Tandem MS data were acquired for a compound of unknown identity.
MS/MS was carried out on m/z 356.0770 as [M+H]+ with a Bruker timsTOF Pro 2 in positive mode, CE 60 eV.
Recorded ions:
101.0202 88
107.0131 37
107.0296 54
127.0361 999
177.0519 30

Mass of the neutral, [M+H]+ basis: 356.0770 - 1.0073 = 355.0697 Da
formula_candidates=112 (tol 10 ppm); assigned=C16H15F2NO4S; error=+2.1 ppm; rdbe=9
Taking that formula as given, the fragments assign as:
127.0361 C7H5F2+, loss of C9H11NO4S
107.0296 C7H4F+, loss of C9H12FNO4S
107.0131 C6H3O2+, loss of C10H13F2NO2S
Explained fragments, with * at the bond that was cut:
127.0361 *Cc1ccc(F)c(F)c1
Taken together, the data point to CN(Cc1ccc(F)c(F)c1)S(=O)(=O)c1ccc2c(c1)OCCO2 (C16H15F2NO4S).
